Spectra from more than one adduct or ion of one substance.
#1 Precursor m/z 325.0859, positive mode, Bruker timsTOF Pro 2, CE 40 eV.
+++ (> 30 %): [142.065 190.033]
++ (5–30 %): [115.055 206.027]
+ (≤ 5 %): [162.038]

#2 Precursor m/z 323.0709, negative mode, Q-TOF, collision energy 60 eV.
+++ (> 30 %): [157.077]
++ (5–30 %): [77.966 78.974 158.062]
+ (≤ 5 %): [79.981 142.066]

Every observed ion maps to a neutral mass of 324.0786 from 325.0859 as [M+H]+; 324.0782 from 323.0709 as [M-H]-.
Molecular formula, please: C14H16N2O5S
Product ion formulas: from the [M-H]- precursor, 79.981 H2NO2S-, 78.974 HNO2S-, 77.966 NO2S-
Suggested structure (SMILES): Cc1cnc2c(S(=O)(=O)NCC(C)(O)C(=O)O)cccc2c1
Compound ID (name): 2-hydroxy-2-methyl-3-(3-methylquinoline-8-sulfonamido)propanoic acid
